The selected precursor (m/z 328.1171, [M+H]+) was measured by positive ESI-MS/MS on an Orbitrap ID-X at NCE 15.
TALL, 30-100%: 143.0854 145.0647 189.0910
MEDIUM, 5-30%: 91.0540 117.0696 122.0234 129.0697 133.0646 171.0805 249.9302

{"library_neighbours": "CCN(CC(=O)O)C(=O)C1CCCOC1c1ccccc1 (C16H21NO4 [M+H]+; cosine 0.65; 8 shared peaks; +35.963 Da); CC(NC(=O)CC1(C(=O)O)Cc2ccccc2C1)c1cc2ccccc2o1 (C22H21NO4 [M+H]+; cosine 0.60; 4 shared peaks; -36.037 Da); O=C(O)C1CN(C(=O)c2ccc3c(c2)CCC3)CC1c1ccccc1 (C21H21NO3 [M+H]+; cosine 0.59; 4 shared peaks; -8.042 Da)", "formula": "C18H17NO5", "precursor_ion": "C18H18NO5+", "diagnostic_ions": "91.0540 = benzyl/tropylium", "name": "3BDO", "smiles": "c1ccccc1CC1CC(COc2ccccc2[N+](=O)[O-])OC1=O"}
